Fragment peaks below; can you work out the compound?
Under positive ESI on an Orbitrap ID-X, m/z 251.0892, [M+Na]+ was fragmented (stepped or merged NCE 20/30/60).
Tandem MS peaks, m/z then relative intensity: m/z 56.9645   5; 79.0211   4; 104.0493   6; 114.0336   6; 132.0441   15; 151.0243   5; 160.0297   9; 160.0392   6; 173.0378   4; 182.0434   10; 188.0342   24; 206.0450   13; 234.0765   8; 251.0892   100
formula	C11H16O5
smiles	COc1cc(=O)oc(C(C)C(C)O)c1CO
name	(7S,8R)-(-)-Chlamydospordiol
reported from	Gibberella tricincta
